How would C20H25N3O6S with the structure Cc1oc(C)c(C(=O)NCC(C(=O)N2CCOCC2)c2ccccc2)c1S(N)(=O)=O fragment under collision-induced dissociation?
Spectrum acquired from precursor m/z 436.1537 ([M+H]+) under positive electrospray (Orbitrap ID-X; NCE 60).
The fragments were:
m/e,Relative intensity
220.028,13
202.017,100
156.042,7
155.034,5
139.039,17
120.081,8
110.060,13
103.054,28
